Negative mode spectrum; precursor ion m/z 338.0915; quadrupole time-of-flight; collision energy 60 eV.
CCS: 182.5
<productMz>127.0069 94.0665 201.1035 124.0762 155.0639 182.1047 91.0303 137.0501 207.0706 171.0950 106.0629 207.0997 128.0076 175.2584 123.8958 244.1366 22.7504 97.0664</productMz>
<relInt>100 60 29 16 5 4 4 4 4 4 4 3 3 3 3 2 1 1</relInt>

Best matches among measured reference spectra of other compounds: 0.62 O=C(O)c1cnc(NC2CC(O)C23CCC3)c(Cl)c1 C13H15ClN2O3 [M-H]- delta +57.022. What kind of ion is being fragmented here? [M-H]-. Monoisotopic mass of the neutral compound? 339.0986. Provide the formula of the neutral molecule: C15H18ClN3O4. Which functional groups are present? carboxylic acid; amide; pyridine; pyrrolidine; aryl chloride. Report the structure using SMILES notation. CNC(=O)C12CCOCC1CN(c1ncc(C(=O)O)cc1Cl)C2.
